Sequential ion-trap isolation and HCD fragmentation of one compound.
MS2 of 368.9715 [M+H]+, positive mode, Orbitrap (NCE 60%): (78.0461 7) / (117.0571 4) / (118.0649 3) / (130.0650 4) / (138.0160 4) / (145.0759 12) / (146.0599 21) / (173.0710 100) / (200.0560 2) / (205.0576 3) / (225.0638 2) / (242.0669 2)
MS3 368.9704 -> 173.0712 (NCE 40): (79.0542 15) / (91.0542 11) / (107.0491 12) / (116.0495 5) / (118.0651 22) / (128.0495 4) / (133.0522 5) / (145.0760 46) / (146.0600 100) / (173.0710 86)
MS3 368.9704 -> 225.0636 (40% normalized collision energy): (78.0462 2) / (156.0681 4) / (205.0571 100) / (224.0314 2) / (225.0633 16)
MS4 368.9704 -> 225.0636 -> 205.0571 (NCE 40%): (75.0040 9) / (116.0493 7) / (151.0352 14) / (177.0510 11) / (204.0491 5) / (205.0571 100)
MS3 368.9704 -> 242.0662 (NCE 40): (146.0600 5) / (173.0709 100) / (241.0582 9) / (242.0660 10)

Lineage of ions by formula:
C11H9F3IN2O+ -(CF3I)-> C10H9N2O+
C11H9F3IN2O+ -(HIO)-> C11H8F3N2+ -(FH)-> C11H7F2N2+
C11H9F3IN2O+ -(I)-> C11H9F3N2O+
formula	C11H8F3IN2O
smiles	Cc1cc(I)ccc1-n1[nH]c(C(F)(F)F)cc1=O
